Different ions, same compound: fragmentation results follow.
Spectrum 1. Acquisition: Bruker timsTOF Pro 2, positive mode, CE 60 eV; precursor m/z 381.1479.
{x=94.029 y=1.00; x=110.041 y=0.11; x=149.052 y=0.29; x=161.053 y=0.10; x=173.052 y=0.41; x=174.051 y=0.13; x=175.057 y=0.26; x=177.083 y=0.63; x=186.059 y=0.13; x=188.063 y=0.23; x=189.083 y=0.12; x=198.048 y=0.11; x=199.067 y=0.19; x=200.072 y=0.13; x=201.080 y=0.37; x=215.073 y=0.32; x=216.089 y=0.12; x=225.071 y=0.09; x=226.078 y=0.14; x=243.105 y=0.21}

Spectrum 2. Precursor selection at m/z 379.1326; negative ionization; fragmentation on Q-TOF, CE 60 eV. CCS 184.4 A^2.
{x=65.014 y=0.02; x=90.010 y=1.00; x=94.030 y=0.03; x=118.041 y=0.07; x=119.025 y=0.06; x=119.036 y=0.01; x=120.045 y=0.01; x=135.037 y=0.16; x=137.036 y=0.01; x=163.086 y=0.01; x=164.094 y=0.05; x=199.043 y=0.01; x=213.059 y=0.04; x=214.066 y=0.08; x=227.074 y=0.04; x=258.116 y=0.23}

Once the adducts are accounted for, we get 380.1406 from 381.1479 as [M+H]+, 380.1399 from 379.1326 as [M-H]-.
{"formula": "C19H17FN6O2", "fragments": "from the [M+H]+ precursor, 243.105 C13H12FN4+, 215.073 C11H8FN4+, 188.063 C10H7FN3+, 173.052 C10H6FN2+, 94.029 C5H4NO+", "smiles": "c1(F)ccc(-n2nc(CCCNC(=O)c3ncccc3O)c(C#N)c2N)cc1"}
